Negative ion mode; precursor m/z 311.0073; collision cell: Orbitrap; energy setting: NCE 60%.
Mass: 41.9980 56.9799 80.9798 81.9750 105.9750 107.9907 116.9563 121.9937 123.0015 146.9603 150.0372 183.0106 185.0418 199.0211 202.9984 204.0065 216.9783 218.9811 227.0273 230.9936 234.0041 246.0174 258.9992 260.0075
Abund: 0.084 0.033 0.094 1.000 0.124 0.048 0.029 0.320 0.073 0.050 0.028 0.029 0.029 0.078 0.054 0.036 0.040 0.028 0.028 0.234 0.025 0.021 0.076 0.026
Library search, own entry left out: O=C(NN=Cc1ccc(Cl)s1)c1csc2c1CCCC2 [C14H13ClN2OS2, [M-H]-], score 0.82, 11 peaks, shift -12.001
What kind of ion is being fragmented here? [M-H]-
Exact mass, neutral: 312.0158
Possible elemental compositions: C11H9N2O7P (-0.5 ppm), C15H14Cl2OS (+1.1 ppm), C13H13ClN2OS2 (-3.9 ppm); 49 CHNOPSFCl formulas within 5 ppm
Proposed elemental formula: C13H13ClN2OS2
Interpreted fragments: 121.9937 C5H2N2S-; 105.9750 C5NS-; 80.9798 C4HS-
functional_groups: amide; thiophene; aryl chloride
SMILES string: N(N=Cc1ccc(Cl)s1)C(=O)c1csc(C)c1CC
